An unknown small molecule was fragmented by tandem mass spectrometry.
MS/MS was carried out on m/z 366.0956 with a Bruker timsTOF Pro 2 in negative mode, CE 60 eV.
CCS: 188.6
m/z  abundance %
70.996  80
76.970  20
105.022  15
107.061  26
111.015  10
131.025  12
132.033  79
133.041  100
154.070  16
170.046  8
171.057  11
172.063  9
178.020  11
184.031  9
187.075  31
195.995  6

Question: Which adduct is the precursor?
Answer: [M-H]-
Question: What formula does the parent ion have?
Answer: C16H20N3O3S2-
Question: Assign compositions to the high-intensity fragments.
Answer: 154.070 C8H12NS-; 133.041 C7H5N2O-; 132.033 C7H4N2O-; 107.061 C6H7N2-; 76.970 CHO2S-
Question: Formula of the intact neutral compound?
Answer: C16H21N3O3S2
Question: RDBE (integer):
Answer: 8
Question: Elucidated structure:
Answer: Cc1nc(CCCC)sc1C(=O)Nc1cccc(NS(C)(=O)=O)c1
Question: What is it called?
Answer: 2-butyl-N-(3-methanesulfonamidophenyl)-4-methyl-1,3-thiazole-5-carboxamide
